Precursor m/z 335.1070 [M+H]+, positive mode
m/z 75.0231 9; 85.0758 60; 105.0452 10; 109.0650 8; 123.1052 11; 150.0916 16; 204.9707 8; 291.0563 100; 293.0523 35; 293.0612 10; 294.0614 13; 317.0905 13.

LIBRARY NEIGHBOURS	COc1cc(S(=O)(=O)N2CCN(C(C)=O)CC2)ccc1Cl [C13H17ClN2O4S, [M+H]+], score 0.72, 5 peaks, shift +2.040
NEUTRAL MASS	334.0987
FORMULA	C16H18N2O4S
FRAGMENTS	293.0612 C13H13N2O4S+; 291.0563 C14H13NO4S+; 150.0916 C9H12NO+; 123.1052 C8H13N+; 109.0650 C7H9O+; 75.0231 C6H3+
SMILES	N#Cc1ccccc1S(=O)(=O)N1CCC(C2(C(=O)O)CC2)CC1
INSTRUMENT	Bruker timsTOF Pro 2
COLLISION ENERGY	stepped 20/40/60 eV
CCS	177.4
